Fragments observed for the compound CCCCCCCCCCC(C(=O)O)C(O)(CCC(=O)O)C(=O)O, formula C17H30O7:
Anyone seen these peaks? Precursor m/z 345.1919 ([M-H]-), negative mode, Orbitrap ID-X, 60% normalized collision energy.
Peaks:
s [over 30%]: 101.0241 [C4H5O3-]
m [5 to 30%]: 57.0342 [C3H5O-], 71.0499 [C4H7O-], 73.0291 [C3H5O2-], 124.0163 [C6H4O3-], 145.0139 [C5H5O5-]
w [up to 5%]: 59.0135 [C2H3O2-], 83.0498 [C5H7O-], 211.2060 [C14H27O-], 239.2002 [C15H27O2-]
